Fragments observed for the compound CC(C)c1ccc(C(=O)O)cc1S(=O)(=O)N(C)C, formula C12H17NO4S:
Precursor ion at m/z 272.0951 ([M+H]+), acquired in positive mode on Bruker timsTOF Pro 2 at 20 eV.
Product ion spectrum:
peak_mz,Abund,Ion
91.054,0.04,C7H7+
132.057,0.04,C9H8O+
135.027,0.18,C8H7S+
135.044,0.26,
137.042,0.17,C8H9S+
191.017,0.06,C10H7O2S+
192.024,0.12,C10H8O2S+
209.027,1.00,C10H9O3S+
211.024,0.07,
227.038,0.74,C10H11O4S+
272.095,0.58,C12H18NO4S+
